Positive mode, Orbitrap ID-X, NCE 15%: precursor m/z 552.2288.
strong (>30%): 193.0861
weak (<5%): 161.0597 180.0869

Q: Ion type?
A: [M+NH4]+
Q: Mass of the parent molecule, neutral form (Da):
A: 534.1949
Q: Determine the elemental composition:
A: C23H34O14
Q: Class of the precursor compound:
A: Organic oxygen compounds > Organooxygen compounds > Carbohydrates and carbohydrate conjugates
Q: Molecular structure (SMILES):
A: COc1cc(C=CCOC2OC(CO)C(O)C(O)C2O)cc(OC)c1OC1OC(CO)C(O)C(O)C1O
Q: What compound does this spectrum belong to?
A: Isosyringinoside
